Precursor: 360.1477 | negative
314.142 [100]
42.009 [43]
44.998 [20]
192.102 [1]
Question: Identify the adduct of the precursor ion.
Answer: [M+HCOO]-
Question: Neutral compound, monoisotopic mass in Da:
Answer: 315.1495
Question: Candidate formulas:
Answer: C16H18FN5O (-0.1 ppm), C10H26ClN5O2S (-0.2 ppm), C15H25NO4S (-3.0 ppm), C13H19F2N5O2 (-3.8 ppm), C13H24F3NO2S (+4.8 ppm); 16 CHNOPSFCl formulas within 5 ppm
Question: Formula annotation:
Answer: C16H18FN5O
Question: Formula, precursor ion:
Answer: C17H19FN5O3-
Question: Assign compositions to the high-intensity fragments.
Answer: 314.142 C16H17FN5O-
Question: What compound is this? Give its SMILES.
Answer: CCCCn1nnnc1NCc1ccc(-c2ccc(F)cc2)o1
Question: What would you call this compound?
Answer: 1-butyl-N-{[5-(4-fluorophenyl)furan-2-yl]methyl}-1H-tetrazol-5-amine
Question: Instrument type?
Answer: Orbitrap ID-X
Question: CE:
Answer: NCE 20%
